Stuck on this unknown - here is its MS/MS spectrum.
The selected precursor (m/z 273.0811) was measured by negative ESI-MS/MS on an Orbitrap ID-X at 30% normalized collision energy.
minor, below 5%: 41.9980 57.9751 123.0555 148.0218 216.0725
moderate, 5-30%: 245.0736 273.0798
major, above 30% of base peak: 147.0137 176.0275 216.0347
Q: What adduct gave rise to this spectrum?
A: [M-H]-
Q: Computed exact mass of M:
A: 274.0888
Q: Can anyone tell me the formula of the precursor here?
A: C13H13N4OS-
Q: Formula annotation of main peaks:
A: 245.0736 C13H13N2OS-; 216.0347 C11H8N2OS-; 176.0275 C8H6N3S-
Q: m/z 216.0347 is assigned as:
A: C11H8N2OS-
Q: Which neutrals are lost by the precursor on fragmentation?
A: N2 (nitrogen) to 245.0736
Q: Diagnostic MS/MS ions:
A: 41.9980 = cyanate
Q: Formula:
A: C13H14N4OS
Q: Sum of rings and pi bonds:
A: 9
Q: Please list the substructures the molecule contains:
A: amide, secondary amine, benzene ring, pyrrolidine
Q: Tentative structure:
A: C1(C(=O)Nc2snnc2-c2ccccc2)CCCN1
